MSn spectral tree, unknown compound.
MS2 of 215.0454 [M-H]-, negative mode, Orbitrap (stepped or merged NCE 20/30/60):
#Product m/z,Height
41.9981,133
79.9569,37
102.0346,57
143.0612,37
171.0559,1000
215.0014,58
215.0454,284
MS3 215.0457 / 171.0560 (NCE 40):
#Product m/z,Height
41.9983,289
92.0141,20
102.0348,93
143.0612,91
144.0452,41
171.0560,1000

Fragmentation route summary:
C11H7N2O3-, minus CO2 gives C10H7N2O-
Deduce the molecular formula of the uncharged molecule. C11H8N2O3. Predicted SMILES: O=C(O)c1ccc(-c2ccccn2)[nH]c1=O.
